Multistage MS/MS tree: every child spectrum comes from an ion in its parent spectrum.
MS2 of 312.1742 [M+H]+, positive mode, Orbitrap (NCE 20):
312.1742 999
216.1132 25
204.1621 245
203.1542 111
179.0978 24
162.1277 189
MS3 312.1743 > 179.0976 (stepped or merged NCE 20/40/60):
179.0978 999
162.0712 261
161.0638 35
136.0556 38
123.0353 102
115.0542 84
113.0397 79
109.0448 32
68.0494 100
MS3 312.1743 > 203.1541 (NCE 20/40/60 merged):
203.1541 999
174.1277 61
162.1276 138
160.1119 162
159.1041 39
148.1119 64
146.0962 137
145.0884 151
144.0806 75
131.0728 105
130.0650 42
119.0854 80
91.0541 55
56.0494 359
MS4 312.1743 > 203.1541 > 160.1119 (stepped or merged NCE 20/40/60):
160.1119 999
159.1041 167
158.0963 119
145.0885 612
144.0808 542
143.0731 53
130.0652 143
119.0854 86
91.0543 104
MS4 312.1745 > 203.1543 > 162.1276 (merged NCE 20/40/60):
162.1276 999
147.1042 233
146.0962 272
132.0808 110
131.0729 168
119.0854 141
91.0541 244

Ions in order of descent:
C15H26N3O2S+ -(C2H7NO2S)-> C13H19N2+ -(C2H5N)-> C11H14N+
C15H26N3O2S+ -(C2H7NO2S)-> C13H19N2+ -(C2H3N)-> C11H16N+
formula	C15H25N3O2S
smiles	Cc1cc(C)c(N2CCN(S(=O)(=O)N(C)C)CC2)c(C)c1
name	4-mesityl-N,N-dimethyl-1-piperazinesulfonamide
